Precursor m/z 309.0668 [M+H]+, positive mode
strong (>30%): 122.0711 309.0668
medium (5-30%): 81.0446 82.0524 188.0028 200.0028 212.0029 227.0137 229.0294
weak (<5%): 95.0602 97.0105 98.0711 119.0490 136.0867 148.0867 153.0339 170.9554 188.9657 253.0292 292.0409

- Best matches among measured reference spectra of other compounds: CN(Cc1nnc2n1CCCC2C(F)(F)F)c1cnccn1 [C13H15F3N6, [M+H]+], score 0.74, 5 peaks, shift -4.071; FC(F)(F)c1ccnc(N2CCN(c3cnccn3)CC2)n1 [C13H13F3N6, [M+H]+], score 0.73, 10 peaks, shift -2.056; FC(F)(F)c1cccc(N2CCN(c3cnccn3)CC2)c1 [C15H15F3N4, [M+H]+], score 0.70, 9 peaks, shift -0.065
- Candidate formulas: C14H14Cl2N4 (-0.1 ppm), C19H13ClO2 (-2.9 ppm), C10H15ClFN4O2P (-3.2 ppm), C7H15F2N2O7P (+3.3 ppm); 40 CHNOPSFCl formulas within 5 ppm
- Predicted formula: C14H14Cl2N4
- Substructures: aniline nitrogen, benzene ring, piperazine, aryl chloride
- Proposed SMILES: Clc1ccc(N2CCN(c3cnccn3)CC2)cc1Cl
- Instrument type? Orbitrap ID-X
- CE: NCE 30%
